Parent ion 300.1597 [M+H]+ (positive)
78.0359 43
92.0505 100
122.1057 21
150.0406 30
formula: C18H21NO3
smiles: C(C)COc1ccccc1NC(=O)C(OC)c1ccccc1
instrument: Bruker timsTOF Pro 2
collision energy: 40 eV
ccs: 250.3
